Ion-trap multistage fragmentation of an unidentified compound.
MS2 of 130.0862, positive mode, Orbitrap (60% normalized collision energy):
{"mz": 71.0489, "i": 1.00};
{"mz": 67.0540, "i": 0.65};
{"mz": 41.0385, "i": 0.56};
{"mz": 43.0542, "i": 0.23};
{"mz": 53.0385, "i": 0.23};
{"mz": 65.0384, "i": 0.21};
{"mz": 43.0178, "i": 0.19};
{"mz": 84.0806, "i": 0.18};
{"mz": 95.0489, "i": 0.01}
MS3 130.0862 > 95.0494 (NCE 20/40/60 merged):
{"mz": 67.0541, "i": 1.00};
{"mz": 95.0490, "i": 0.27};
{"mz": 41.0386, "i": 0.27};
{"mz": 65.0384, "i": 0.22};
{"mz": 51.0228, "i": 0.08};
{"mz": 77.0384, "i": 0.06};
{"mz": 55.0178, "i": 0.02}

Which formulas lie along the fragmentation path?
C6H12NO2+ -(H5NO)-> C6H7O+
- So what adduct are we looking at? [M+H]+
- Elemental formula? C6H11NO2
- Class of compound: Carboxylic acids and derivatives / Amino acids, peptides, and analogues
- Top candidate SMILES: C=CC(N)CCC(=O)O
- What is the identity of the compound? vigabatrin
